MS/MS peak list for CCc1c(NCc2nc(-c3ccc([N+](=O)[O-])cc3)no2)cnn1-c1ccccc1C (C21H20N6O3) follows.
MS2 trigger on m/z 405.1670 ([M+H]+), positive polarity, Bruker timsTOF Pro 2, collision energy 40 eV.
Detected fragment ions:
strong (>30%): 214.1346 [C13H16N3+] 197.1071 [C13H13N2+] 146.0970
medium (5-30%): 199.1109 198.1057 190.0253 [C8H4N3O3+] 187.1234 [C12H15N2+] 186.1069 185.1064 [C12H13N2+] 184.0891 [C11H10N3+] 183.0919 [C12H11N2+] 173.1071 [C11H13N2+] 172.0944 170.0902 158.0950 118.0651 109.0766 [C6H9N2+] 107.0608 [C6H7N2+] 91.0548 [C7H7+] 80.0503 [C5H6N+]
Ion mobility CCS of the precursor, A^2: 203.6
